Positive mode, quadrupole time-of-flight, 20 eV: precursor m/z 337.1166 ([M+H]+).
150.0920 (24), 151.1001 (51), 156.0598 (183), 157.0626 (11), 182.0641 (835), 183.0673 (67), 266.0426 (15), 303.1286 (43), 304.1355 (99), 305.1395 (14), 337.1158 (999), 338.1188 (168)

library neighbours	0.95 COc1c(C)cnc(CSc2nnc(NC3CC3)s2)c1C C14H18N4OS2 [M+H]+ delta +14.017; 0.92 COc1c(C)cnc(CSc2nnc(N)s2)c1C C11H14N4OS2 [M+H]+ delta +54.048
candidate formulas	C10H23F2N2O4PS (+2.7 ppm), C15H12N8O2 (+3.0 ppm), C15H20N4OS2 (+4.4 ppm), C20H12N6 (-9.0 ppm); 82 CHNOPSFCl formulas within 10 ppm
formula	C15H20N4OS2
smiles	COc1c(C)cnc(CSc2nnc(N3CCCC3)s2)c1C
